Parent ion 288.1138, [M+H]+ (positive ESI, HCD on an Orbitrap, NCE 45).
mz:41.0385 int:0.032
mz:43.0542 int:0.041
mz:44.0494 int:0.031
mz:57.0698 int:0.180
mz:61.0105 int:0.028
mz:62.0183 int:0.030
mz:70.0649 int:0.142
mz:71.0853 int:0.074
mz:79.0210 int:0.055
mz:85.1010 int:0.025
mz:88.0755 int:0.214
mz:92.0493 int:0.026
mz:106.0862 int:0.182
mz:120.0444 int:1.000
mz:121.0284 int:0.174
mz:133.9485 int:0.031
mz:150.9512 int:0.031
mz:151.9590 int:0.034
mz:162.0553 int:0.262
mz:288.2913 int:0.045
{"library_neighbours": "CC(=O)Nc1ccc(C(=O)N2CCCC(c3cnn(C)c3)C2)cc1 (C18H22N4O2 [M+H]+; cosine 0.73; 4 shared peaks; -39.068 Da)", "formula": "C15H14FN3O2", "rdbe": "10"}
